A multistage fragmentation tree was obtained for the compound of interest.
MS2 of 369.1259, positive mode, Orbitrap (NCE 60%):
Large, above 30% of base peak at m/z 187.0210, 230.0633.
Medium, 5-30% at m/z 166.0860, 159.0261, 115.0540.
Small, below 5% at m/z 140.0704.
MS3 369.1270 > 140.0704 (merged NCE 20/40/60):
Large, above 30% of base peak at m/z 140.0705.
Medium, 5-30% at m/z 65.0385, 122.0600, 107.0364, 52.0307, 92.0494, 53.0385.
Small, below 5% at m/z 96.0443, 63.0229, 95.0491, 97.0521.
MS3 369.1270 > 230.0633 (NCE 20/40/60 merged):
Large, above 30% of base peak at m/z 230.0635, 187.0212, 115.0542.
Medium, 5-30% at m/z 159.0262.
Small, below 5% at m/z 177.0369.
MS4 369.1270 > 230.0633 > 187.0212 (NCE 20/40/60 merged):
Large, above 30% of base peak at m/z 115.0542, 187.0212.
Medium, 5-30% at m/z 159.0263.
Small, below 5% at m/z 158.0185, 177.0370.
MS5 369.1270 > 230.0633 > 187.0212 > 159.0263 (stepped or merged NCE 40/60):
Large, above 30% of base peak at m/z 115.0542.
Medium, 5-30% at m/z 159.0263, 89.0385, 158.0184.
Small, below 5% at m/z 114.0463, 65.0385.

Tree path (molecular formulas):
C20H21N2O3S+ -(C13H11NOS)-> C7H10NO2+
C20H21N2O3S+ -(C7H9NO2)-> C13H12NOS+ -(C2H5N)-> C11H7OS+ -(CO)-> C10H7S+
Q: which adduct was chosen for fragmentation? [M+H]+. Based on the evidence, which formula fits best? C20H20N2O3S. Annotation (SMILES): COc1cc(C)n(CCNC(=O)c2ccc(-c3ccsc3)cc2)c(=O)c1.
